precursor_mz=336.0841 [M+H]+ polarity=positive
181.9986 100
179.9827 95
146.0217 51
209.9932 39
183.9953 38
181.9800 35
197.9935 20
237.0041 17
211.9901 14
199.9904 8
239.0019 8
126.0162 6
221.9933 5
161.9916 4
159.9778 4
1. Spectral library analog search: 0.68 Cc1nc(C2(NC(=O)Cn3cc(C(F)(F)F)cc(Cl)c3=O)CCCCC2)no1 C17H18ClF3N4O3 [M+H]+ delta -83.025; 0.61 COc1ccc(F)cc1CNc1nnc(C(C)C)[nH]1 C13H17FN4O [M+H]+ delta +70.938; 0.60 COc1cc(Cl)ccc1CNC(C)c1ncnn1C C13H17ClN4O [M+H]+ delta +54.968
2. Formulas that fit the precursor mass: C12H13ClF3N5O (+2.2 ppm), C12H19Cl2N5S (+9.0 ppm), C12H18F5NS2 (-9.7 ppm); 87 CHNOPSFCl formulas within 10 ppm
3. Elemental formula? C12H13ClF3N5O
4. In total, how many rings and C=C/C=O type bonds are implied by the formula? 7
5. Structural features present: pyridine, trifluoromethyl, aryl chloride
6. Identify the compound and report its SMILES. CCCCn1nnnc1Cn1cc(C(F)(F)F)cc(Cl)c1=O
7. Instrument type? Bruker timsTOF Pro 2
8. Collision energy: 40 eV
9. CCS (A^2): 170.0
